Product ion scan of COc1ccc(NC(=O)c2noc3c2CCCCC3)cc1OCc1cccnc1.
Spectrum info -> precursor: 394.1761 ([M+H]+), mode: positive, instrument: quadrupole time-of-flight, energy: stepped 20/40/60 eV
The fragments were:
low abundance: 259.1088, 213.0676, 258.1019
less abundant: 93.0583, 302.1270, 257.0943, 287.1037, 92.0506, 138.0557, 164.0713, 242.0695
abundant: 394.1779
CCS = 195.4
